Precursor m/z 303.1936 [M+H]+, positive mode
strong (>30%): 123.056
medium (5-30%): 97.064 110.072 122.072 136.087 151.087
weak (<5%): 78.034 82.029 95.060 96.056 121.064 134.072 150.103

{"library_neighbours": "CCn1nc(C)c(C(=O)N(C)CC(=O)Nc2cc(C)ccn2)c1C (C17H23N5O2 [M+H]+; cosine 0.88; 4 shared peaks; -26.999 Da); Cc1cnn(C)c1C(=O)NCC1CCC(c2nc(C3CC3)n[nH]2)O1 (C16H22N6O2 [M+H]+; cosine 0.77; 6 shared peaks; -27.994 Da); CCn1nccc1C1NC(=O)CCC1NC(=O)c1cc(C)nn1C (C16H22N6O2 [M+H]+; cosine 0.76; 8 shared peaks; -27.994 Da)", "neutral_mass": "302.1855", "formula": "C15H22N6O", "fragments": "151.087 C8H11N2O+; 136.087 C7H10N3+; 123.056 C6H7N2O+; 122.072 C6H8N3+; 110.072 C5H8N3+; 82.029 C4H4NO+; 78.034 C5H4N+", "groups": "amide, pyrazole", "smiles": "c1(C)c(C(=O)NC2CCc3nc(C)nn3C2)c(C)nn1CC", "instrument": "Bruker timsTOF Pro 2", "collision_energy": "60 eV", "ccs": "175.9"}
